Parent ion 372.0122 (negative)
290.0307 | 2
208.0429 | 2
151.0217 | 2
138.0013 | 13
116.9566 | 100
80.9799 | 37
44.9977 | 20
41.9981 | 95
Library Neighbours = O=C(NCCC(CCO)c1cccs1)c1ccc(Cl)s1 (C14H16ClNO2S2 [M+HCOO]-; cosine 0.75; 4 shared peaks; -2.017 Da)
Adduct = [M+HCOO]-
Neutral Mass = 327.0154
Candidate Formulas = C8H14F4NO2PS2 (+0.1 ppm), C7H10F5N3O2S2 (+1.6 ppm), C11H5F3N5O2P (+2.1 ppm), C9H7Cl2N9O (-3.3 ppm), C14H14ClNO2S2 (-4.4 ppm); 48 CHNOPSFCl formulas within 5 ppm
Formula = C14H14ClNO2S2
Fragments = 138.0013 C6H4NOS-; 116.9566 C4H2ClS-; 80.9799 C4HS-; 41.9981 CNO-
Smiles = O=C(NCC1(O)CCCc2sccc21)c1ccc(Cl)s1
Instrument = Orbitrap ID-X
Collision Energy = NCE 60
